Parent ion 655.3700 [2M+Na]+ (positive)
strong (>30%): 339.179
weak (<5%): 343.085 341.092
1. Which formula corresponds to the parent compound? C17H24N4O2
2. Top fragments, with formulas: 339.179 C17H24N4NaO2+
3. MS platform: Bruker timsTOF Pro 2
4. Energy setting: stepped 20/40/60 eV
5. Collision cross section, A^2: 250.5
